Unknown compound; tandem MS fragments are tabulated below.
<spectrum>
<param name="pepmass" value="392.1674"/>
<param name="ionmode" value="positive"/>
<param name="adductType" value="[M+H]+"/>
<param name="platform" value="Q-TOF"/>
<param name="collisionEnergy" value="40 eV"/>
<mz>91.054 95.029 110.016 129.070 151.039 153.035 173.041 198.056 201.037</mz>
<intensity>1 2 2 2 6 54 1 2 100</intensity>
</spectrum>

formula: C21H23F2NO4
groups: amide; methoxy; benzene ring
smiles: COc1ccc(C(=O)NCC2(c3ccccc3)CCOCC2)c(OC(F)F)c1
